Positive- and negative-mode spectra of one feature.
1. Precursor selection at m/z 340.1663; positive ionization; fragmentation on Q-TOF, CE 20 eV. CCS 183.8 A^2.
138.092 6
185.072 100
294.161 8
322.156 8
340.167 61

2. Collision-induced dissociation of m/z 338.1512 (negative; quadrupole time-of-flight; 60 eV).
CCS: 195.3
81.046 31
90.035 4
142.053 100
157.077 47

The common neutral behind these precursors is 339.1590 from 340.1663 as [M+H]+; 339.1585 from 338.1512 as [M-H]-.
{"formula": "C19H21N3O3", "fragments": "from the [M+H]+ precursor, 322.156 C19H20N3O2+, 294.161 C18H20N3O+, 185.072 C11H9N2O+, 138.092 C8H12NO+", "smiles": "Cc1ccn(-c2ccc(C(=O)N3CC4CCC3C(C(=O)O)C4)cc2)n1"}
